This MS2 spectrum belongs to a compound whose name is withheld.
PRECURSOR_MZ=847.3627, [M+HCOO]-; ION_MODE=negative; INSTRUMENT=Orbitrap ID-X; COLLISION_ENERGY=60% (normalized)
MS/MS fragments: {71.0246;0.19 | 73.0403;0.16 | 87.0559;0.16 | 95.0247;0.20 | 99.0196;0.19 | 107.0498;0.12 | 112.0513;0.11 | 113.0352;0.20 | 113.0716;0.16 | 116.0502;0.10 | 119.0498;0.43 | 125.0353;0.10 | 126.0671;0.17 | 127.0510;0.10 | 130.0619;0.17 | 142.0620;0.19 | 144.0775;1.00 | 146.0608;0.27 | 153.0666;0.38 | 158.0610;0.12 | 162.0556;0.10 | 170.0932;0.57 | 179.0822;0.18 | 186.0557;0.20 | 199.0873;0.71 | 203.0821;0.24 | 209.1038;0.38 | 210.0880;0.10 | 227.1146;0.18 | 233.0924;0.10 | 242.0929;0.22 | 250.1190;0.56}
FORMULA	C40H50N8O10
SMILES	CC(NC(=O)C(N)Cc1ccc(O)cc1)C(=O)NC(Cc1ccccc1)C(=O)NCC(=O)NC(Cc1ccc(O)cc1)C(=O)N1CCCC1C(=O)NC(CO)C(N)=O
NAME	Dermorphin
